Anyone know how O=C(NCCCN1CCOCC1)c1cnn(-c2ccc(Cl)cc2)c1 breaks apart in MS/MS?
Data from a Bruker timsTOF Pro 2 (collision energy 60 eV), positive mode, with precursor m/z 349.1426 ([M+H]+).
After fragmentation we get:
30-100%: 205.017 [C10H6ClN2O+]
5-30%: 150.011,142.053 [C9H6N2+],177.022 [C9H6ClN2+],138.011,178.006,111.000 [C6H4Cl+]
0-5%: 163.007,170.048,141.045 [C9H5N2+],149.016
CCS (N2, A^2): 188.6
